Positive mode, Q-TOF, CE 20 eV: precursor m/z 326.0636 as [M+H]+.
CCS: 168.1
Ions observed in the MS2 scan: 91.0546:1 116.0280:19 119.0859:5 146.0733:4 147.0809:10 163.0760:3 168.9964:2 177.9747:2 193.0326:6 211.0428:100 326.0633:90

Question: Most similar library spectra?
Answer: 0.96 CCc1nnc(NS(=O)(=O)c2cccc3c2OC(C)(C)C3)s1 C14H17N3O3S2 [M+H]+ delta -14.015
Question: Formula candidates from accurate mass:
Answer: C9H12FN3O9 (+1.7 ppm), C13H15N3O3S2 (+2.6 ppm), C10H20Cl2F2NO2P (-4.2 ppm), C9H12F5NO6 (-6.6 ppm), C13H8ClN9 (-8.6 ppm); 83 CHNOPSFCl formulas within 10 ppm
Question: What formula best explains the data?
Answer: C13H15N3O3S2
Question: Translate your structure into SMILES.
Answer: Cc1nnc(NS(=O)(=O)c2cccc3c2OC(C)(C)C3)s1
